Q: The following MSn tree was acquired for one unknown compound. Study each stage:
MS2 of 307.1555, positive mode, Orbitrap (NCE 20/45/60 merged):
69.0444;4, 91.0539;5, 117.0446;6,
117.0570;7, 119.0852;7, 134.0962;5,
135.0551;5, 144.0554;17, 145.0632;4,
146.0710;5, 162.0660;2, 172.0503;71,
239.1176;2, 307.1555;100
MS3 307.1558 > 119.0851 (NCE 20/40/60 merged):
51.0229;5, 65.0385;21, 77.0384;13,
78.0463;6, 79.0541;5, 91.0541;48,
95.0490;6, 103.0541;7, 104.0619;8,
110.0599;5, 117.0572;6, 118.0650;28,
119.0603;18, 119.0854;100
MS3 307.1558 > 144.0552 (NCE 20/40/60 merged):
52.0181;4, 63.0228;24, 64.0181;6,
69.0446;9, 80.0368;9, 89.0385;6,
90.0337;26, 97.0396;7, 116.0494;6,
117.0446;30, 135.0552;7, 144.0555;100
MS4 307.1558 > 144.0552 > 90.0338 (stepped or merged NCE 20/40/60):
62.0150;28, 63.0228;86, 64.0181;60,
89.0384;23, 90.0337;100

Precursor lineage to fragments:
C18H19N4O+ -(C9H8N4O)-> C9H11+
C18H19N4O+ -(C10H13NO)-> C8H6N3+ -(C2H2N2)-> C6H4N+
adduct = [M+H]+
formula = C18H18N4O
smiles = Cc1cc(C)c(NC(=O)c2ccc(-n3cccn3)nc2)c(C)c1
